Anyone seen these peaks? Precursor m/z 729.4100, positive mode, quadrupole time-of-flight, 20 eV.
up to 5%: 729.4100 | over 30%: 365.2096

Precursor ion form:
[2M+H]+
Theoretical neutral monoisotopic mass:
364.2012
Anyone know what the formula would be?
C20H24N6O
Give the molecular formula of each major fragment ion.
365.2096 C20H25N6O+
